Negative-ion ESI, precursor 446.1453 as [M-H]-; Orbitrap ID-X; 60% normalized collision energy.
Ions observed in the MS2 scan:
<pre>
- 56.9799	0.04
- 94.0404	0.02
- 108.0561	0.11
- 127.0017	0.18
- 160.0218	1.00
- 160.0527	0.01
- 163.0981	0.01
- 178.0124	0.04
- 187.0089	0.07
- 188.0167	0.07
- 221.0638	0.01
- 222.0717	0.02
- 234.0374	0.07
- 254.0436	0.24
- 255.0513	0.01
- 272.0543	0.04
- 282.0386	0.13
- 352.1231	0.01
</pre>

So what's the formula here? C24H22FN5OS
What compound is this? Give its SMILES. C(=O)(Cc1c(Sc2cccc(F)c2)[nH]c2ccccc12)N1CCN(c2ncccn2)CC1
Name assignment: 2-{2-[(3-FLUOROPHENYL)SULFANYL]-1H-INDOL-3-YL}-1-[4-(PYRIMIDIN-2-YL)PIPERAZIN-1-YL]ETHAN-1-ONE
